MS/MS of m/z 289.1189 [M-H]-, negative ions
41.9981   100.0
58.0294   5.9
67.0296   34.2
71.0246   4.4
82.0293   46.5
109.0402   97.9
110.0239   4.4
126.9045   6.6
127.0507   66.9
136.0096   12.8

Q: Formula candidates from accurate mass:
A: C10H19ClN6O2 (+1.3 ppm), C15H18N2O4 (-1.7 ppm), C9H19N6O3P (+1.9 ppm), C7H20ClFN6O3 (-2.6 ppm); 15 CHNOPSFCl formulas within 5 ppm
Q: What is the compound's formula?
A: C15H18N2O4
Q: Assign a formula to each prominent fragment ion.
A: 127.0507 C5H7N2O2-; 109.0402 C5H5N2O-; 41.9981 CNO-
Q: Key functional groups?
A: amide, imide, methoxy, benzene ring
Q: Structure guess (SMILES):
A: COc1cccc(CCC(=O)NC2CCC(=O)NC2=O)c1
Q: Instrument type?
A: Orbitrap ID-X
Q: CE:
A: NCE 60%
